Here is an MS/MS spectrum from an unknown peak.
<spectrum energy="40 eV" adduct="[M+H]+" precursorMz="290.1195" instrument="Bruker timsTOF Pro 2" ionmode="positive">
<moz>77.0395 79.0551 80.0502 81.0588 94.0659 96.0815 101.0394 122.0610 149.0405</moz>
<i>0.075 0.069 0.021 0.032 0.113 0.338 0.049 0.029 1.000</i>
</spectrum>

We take [M+H]+, so the intact neutral weighs 290.1195 - 1.0073 = 289.1122 Da.
Formula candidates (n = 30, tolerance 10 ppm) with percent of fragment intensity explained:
C13H17F2NO4 -1.2 ppm, 100%
C16H16FNO3 +2.8 ppm, 100%
C12H15N7S +4.4 ppm, 100%
C19H15NO2 +6.7 ppm, 100%
Both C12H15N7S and C16H16FNO3 rationalize the MS/MS pattern to the same extent, and the correct formula is C16H16FNO3 (+2.8 ppm, RDBE 9).
Interpretation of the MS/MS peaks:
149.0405 C9H6FO+, loss of C7H11NO2
96.0815 C6H10N+, loss of C10H7FO3
81.0588 C5H7N+, loss of C11H10FO3
Our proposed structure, O=C(Cc1coc2cc(F)ccc12)N1CC(O)C2(CC2)C1, matches the formula C16H16FNO3.
